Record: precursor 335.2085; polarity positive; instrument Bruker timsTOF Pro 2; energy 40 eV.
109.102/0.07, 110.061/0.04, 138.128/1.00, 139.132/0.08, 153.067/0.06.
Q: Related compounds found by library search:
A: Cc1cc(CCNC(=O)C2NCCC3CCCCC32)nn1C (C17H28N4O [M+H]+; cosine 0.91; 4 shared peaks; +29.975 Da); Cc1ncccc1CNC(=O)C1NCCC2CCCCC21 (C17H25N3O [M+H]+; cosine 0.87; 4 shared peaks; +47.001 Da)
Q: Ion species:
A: [M+H]+
Q: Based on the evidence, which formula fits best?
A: C17H26N4O3
Q: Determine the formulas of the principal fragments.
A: 153.067 C7H9N2O2+, 138.128 C9H16N+, 110.061 C6H8NO+, 109.102 C8H13+
Q: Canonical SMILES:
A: CCn1cc(CNC(=O)C2NCCC3CCCCC32)c(=O)[nH]c1=O
